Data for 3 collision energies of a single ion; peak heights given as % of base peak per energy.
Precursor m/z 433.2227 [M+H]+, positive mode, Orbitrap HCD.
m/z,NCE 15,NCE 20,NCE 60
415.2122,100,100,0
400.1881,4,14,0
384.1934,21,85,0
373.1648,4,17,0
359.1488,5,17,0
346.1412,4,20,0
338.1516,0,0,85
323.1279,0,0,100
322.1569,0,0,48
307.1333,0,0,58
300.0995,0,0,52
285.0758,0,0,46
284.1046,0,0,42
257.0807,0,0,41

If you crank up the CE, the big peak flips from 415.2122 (C24H31O6+) to 323.1279 (C20H19O4+).
Q: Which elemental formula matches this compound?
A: C24H32O7
Q: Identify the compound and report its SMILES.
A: c1c2c(c(OC)c(OC)c1OC)-c1c(cc(OC)c(OC)c1OC)CC(C)C(C)(O)C2
Q: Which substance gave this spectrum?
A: Schisandrin
Q: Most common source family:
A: Schisandraceae
